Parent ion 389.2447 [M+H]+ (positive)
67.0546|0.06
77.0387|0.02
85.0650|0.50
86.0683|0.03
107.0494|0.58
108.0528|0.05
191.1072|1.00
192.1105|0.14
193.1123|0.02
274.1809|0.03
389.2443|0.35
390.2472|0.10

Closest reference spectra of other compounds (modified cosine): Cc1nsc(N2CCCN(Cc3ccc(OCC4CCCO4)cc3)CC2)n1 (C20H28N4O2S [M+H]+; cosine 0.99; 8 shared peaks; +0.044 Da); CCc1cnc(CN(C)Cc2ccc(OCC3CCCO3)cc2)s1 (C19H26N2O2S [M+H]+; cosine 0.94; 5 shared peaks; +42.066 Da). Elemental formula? C22H32N2O4. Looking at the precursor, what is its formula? C22H33N2O4+. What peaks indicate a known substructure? 107.0494 = hydroxybenzyl, 77.0387 = phenyl. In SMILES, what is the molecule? O=C(C1CCCCN1Cc1ccc(OCC2CCCO2)cc1)N1CCOCC1. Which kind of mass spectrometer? Bruker timsTOF Pro 2. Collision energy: stepped 20/40/60 eV. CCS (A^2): 200.5.
